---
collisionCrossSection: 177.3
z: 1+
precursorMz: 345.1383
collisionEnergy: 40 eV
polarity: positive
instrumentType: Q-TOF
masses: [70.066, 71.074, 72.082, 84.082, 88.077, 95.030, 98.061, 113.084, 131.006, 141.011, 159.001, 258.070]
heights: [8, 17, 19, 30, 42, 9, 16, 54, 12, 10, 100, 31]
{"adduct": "[M+H]+", "formula": "C16H22ClFN2O3", "smiles": "CC(C)(CNC(=O)COc1c(F)cccc1Cl)N1CCOCC1"}
